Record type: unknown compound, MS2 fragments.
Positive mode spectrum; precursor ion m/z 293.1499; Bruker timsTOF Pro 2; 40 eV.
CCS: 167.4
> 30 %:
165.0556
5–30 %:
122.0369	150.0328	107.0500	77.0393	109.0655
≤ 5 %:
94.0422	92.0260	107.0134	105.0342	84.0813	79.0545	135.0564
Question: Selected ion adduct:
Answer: [M+H]+
Question: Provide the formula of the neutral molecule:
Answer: C15H20N2O4
Question: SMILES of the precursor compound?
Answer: COc1ccc(OC)c(C(=O)NC2CCCCNC2=O)c1
